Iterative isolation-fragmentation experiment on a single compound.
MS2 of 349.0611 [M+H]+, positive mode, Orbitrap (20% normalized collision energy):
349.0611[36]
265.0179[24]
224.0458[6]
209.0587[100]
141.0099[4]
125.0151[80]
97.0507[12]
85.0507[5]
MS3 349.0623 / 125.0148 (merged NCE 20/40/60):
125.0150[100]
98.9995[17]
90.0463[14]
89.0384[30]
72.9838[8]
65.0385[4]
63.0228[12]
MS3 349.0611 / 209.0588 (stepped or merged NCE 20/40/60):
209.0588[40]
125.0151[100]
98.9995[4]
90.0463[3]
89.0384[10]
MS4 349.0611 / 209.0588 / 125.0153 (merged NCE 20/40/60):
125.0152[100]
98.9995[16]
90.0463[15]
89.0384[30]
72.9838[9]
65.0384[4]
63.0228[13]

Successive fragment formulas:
C16H15Cl2N4O+, minus C9H9ClN4O gives C7H6Cl+
C16H15Cl2N4O+, minus C7H5ClO gives C9H10ClN4+, minus C2H4N4 gives C7H6Cl+
{"formula": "C16H14Cl2N4O", "smiles": "Clc1ccc(OCc2ccccc2Cl)c(CNc2ncn[nH]2)c1"}
